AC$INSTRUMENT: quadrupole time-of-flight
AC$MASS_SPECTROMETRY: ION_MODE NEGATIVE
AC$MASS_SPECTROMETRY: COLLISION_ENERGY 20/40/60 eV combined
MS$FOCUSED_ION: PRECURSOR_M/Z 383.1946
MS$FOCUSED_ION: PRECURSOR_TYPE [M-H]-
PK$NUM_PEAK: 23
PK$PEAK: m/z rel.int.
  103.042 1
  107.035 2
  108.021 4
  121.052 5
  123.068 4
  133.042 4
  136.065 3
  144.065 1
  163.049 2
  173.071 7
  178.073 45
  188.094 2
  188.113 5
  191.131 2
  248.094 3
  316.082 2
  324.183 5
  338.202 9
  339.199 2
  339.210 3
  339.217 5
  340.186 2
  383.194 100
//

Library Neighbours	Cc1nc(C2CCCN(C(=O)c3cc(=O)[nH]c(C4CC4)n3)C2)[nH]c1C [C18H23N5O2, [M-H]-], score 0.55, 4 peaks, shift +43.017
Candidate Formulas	C18H24N8O2 (-0.9 ppm), C13H27F3N8S (-3.3 ppm), C12H29ClN8O4 (+4.8 ppm), C20H30F2N2OS (-7.3 ppm); 62 CHNOPSFCl formulas within 10 ppm
Formula	C18H24N8O2
Fragments	338.202 C17H22N8-, 133.042 C7H5N2O-, 108.021 C4H2N3O-
Smiles	CC(C)Cn1nnc2c1CC(c1nc(CC(=O)Nc3ccn(C)n3)no1)CC2
